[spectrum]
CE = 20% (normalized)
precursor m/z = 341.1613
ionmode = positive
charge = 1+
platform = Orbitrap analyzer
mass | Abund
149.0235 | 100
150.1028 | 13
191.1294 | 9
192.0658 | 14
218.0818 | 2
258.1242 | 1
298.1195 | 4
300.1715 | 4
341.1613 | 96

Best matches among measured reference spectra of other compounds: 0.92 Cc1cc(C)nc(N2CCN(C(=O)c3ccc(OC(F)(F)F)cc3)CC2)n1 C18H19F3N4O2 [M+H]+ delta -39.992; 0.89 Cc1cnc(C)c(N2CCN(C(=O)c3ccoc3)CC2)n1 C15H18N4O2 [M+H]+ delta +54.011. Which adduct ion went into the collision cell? [M+H]+. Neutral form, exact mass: 340.1535. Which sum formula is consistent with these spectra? C18H20N4O3. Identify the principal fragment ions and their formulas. 298.1195 C16H16N3O3+; 192.0658 C10H10NO3+; 191.1294 C10H15N4+; 150.1028 C8H12N3+; 149.0235 C8H5O3+. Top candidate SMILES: C1CN(Cc2ncc(C)cn2)CCN1C(=O)c1ccc2c(c1)OCO2.
